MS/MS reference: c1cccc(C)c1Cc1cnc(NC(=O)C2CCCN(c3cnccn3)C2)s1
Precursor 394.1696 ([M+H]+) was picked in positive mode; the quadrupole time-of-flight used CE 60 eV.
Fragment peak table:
high [above 30% of base peak]	162.1032 134.0717 108.0558
mid [5-30%]	205.0800 105.0702 79.0293 122.0715 107.0609 190.0982 97.0400 172.0869 120.0562
Collision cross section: 193.8
